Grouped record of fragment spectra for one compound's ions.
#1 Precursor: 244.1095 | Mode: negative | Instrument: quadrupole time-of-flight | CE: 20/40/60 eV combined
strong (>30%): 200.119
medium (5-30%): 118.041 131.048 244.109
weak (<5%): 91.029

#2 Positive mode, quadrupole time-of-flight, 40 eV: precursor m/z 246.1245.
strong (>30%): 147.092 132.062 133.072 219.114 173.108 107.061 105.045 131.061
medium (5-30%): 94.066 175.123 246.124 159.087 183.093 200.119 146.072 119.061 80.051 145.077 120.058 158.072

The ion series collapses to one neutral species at 245.1168 from 244.1095 as [M-H]-, 245.1172 from 246.1245 as [M+H]+.
1. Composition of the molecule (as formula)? C13H15N3O2
2. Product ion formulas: from the [M-H]- precursor, 200.119 C12H14N3-, 118.041 C6H4N3-
3. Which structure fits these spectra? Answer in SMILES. CC1CC(C(=O)O)CN(c2cnccc2C#N)C1
